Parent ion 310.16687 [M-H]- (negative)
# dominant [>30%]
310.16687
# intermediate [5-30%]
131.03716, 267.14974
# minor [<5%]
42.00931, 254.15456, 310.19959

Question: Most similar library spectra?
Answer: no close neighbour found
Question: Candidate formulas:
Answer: C9H25N7O3S (+0.6 ppm), C13H26FNO6 (-0.9 ppm), C17H21N5O (-1.5 ppm), C14H30FNOS2 (-3.7 ppm); 9 CHNOPSFCl formulas within 5 ppm
Question: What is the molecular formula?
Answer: C17H21N5O
Question: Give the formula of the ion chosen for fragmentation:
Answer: C17H20N5O-
Question: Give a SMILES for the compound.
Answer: [nH]1nnc(-c2ccccc2NC(=O)C2CCC(C3CC3)CC2)n1
Question: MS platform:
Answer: Orbitrap ID-X
Question: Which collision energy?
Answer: NCE 20
